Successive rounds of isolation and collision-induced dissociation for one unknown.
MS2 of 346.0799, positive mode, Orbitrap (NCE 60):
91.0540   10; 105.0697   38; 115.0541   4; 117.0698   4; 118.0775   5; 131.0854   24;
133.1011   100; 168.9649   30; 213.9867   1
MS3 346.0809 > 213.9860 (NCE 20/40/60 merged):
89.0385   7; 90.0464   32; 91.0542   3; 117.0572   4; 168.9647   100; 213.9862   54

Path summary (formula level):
C18H21BrNO+ -(C10H12)-> C8H9BrNO+
{"adduct": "[M+H]+", "formula": "C18H20BrNO", "smiles": "Cc1ccc(C)c(C(C)NC(=O)Cc2ccc(Br)cc2)c1", "name": "2-(4-bromophenyl)-N-[1-(2,5-dimethylphenyl)ethyl]acetamide"}
